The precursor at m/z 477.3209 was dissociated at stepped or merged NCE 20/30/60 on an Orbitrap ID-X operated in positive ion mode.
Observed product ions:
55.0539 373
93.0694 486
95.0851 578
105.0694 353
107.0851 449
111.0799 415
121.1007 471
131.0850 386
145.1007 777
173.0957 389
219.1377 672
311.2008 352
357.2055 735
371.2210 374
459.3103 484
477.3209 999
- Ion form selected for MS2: [M+H]+
- Observed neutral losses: H2O (water) to 459.3103
- Which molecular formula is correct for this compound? C28H44O6
- Name: Ergosta-7,24(28)-dien-6-one, 2,3,14,20,22-pentahydroxy-, (2beta,3beta,5beta,22R)-
- Predicted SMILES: C=C(CC(O)C(C)(O)C1CCC2(O)C3=CC(=O)C4CC(O)C(O)CC4(C)C3CCC12C)C(C)C
